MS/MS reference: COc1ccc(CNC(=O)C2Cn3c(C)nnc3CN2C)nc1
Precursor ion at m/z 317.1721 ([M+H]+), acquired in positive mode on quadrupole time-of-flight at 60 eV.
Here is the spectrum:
MEDIUM, 5-30%:
82.0650 [C5H8N+] 83.0601 [C4H7N2+] 84.0554 [C3H6N3+] 96.0556 [C4H6N3+] 122.0604 [C7H8NO+]
LARGE, above 30% of base peak:
92.0496 [C6H6N+] 110.0714 [C5H8N3+] 151.0988 [C7H11N4+]
